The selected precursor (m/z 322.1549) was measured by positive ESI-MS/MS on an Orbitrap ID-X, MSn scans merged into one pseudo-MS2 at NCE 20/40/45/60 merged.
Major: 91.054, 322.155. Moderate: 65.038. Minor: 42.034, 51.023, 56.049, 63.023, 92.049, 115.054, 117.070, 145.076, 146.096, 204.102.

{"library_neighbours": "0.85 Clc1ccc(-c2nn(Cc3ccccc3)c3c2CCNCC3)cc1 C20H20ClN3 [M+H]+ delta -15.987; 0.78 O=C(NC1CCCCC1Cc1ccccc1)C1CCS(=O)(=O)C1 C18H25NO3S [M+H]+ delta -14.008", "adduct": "[M+H]+", "neutral_mass": "321.1477", "candidate_formulas": "C11H20F5N3O2 (+0.2 ppm), C19H19N3O2 (-0.3 ppm), C10H21FN7O2P (-0.7 ppm), C9H17F2N9O2 (+0.9 ppm); 17 CHNOPSFCl formulas within 5 ppm", "formula": "C19H19N3O2", "precursor_ion": "C19H20N3O2+", "fragments": "145.076 C9H9N2+; 91.054 C7H7+; 42.034 C2H4N+", "diagnostic_ions": "91.054 = benzyl/tropylium", "groups": "amide; benzene ring; imidazole", "smiles": "O=C(COCc1ccccc1)N1CC(n2cnc3ccccc32)C1"}
